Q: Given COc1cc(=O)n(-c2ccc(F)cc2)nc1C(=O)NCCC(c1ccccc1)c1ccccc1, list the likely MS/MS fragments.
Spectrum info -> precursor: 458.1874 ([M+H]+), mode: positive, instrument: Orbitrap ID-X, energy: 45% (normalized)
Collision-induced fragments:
-----
123.0350[1000]
247.0514[194]
113.0394[87]
117.0696[69]
265.0619[51]
91.0540[31]
167.0853[26]
-----
